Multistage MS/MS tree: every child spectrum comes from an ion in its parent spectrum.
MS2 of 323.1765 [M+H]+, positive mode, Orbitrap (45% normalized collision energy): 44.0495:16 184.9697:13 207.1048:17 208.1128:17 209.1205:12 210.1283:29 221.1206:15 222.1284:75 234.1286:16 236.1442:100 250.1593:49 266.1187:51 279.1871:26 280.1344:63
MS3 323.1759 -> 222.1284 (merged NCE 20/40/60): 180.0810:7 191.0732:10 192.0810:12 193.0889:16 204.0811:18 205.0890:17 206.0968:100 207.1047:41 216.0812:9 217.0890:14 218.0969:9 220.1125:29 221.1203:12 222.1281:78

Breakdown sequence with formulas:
C20H23N2O2+ -(C4H7NO2)-> C16H16N+
1. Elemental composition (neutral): C20H22N2O2
2. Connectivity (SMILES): CCC12C=C(C(=O)O)n3c4c(c5ccccc53)CCN(CCC1)C42
3. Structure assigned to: Apovincaminic acid
